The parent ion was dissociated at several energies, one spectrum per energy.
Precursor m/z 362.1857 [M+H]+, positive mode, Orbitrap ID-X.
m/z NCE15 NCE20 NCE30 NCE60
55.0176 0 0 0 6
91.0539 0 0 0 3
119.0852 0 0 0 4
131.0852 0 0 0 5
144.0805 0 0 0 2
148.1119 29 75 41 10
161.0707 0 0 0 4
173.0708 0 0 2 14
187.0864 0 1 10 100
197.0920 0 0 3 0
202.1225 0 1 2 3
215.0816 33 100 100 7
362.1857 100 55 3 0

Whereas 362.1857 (C22H24N3O2+) is the most intense fragment under gentle conditions, 187.0864 (C11H11N2O+) prevails under harsh ones.
Can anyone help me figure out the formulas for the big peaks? 215.0816 C12H11N2O2+, 187.0864 C11H11N2O+, 173.0708 C10H9N2O+, 148.1119 C10H14N+. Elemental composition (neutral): C22H23N3O2. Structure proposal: CC1CN(C(=O)CCCc2nc3ccccc3c(=O)[nH]2)Cc2ccccc21.
